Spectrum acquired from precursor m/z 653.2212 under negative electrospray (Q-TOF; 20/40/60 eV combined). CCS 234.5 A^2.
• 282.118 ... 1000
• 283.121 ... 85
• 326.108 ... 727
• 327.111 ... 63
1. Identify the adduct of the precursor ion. [2M-H]-
2. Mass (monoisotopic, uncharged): 327.1140
3. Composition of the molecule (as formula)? C15H21NO5S
4. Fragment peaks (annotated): 326.108 C15H20NO5S-; 282.118 C14H20NO3S-
5. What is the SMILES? Cc1cc(C)c(S(=O)(=O)N2CCOCC2CC(=O)O)c(C)c1
